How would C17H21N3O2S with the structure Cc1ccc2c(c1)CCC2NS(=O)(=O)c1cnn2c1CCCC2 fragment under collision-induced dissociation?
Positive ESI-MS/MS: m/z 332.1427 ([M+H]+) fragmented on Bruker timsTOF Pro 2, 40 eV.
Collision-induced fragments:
202.0653:999 123.0922:711[C7H11N2+] 185.0385:167 131.0860:155[C10H11+] 121.0766:104[C7H9N2+] 125.0174:104[C5H5N2S+] 122.0839:103[C7H10N2+] 81.0448:79[C4H5N2+]
